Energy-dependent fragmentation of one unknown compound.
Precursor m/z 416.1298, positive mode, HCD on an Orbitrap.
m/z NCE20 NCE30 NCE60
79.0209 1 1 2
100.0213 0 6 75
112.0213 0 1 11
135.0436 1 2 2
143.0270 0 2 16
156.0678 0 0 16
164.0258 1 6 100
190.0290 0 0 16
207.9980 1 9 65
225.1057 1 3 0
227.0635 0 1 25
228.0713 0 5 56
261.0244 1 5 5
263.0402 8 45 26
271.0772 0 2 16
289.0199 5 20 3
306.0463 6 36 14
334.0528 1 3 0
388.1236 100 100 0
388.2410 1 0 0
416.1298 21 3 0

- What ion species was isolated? [M+H]+
- MS2 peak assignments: 143.0270 C5H7N2OS+, 100.0213 C4H6NS+
- Formula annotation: C20H22ClN5OS
- Resolved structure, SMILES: s1c(-c2nnn(-c3ccc(Cl)cc3)c2C)nc(C)c1C(=O)NC1CCCCC1
